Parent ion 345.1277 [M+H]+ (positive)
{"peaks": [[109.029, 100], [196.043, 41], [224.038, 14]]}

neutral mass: 344.1195
candidate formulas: C8H16ClF3N10 (+1.2 ppm), C18H20N2O3S (+2.8 ppm), C15H18F2N2O5 (+5.9 ppm); 82 CHNOPSFCl formulas within 10 ppm
formula: C18H20N2O3S
precursor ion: C18H21N2O3S+
smiles: Cc1ccoc1C(=O)N1CSCC1C(=O)Nc1cccc(C)c1C
instrument: Bruker timsTOF Pro 2
collision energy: 20/40/60 eV combined
ccs: 259.3
